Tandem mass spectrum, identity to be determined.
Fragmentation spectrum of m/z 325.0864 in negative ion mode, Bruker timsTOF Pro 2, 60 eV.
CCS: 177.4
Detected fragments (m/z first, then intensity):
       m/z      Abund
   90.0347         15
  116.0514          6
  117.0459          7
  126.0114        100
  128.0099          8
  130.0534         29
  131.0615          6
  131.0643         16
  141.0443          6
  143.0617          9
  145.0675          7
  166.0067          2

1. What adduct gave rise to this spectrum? [M-H]-
2. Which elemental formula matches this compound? C17H15ClN4O
3. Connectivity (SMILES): O=C(CNc1ccccc1-n1cccn1)Nc1cccc(Cl)c1
